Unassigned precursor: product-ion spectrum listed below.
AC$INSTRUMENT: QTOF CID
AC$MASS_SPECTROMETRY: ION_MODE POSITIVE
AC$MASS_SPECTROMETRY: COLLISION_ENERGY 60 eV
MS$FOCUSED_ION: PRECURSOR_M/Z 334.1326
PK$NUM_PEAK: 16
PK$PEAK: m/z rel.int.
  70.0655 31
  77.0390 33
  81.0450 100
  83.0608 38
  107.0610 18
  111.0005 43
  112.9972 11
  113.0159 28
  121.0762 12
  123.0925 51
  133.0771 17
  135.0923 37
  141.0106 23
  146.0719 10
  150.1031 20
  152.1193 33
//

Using [M+H]+, the arithmetic 334.1326 - 1.0073 gives 333.1253 Da for M.
Elemental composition C17H20ClN3O2 (+2.8 ppm, RDBE 9), picked from 57 formulas within 10 ppm.
Interpretation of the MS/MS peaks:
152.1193 C8H14N3+, loss of C9H7ClO2
135.0923 C8H11N2+, loss of C9H10ClNO2
123.0925 C7H11N2+, loss of C10H10ClNO2
111.0005 C6H4Cl+, loss of C11H17N3O2
83.0608 C4H7N2+, loss of C13H14ClNO2
81.0450 C4H5N2+, loss of C13H16ClNO2
77.0390 C6H5+, loss of C11H16ClN3O2; phenyl
Annotation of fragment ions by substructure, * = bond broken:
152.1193 *N1CCCC(c2ccn[nH]2)C1
135.0923 *CCCC(C*)c1ccn[nH]1
111.0005 *c1ccccc1Cl
83.0608 *C(*)c1ccn[nH]1
The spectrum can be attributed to 3-(2-chlorophenoxy)-1-[3-(1H-pyrazol-5-yl)piperidin-1-yl]propan-1-one, C17H20ClN3O2, O=C(CCOc1ccccc1Cl)N1CCCC(c2ccn[nH]2)C1.
